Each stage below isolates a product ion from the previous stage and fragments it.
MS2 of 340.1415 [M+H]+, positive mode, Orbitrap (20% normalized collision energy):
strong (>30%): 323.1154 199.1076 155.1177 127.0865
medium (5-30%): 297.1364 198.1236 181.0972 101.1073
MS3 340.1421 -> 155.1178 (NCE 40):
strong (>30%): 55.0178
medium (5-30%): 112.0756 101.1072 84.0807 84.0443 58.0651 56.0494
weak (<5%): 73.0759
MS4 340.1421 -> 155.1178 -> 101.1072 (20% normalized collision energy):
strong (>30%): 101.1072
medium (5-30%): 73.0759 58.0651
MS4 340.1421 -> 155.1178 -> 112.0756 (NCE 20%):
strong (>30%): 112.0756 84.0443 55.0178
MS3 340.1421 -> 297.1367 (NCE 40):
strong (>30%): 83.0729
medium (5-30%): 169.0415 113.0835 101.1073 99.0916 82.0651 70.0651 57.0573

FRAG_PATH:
C16H23ClN3O3+ -(C8H8ClNO2)-> C8H15N2O+ -(C3H2O)-> C5H13N2+
C16H23ClN3O3+ -(C8H8ClNO2)-> C8H15N2O+ -(C2H5N)-> C6H10NO+
C16H23ClN3O3+ -(CHNO)-> C15H22ClN2O2+
Empirical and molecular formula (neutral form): C16H22ClN3O3. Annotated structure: Cc1cc(Cl)ccc1OC(C)C(=O)N1CCCN(C(N)=O)CC1.
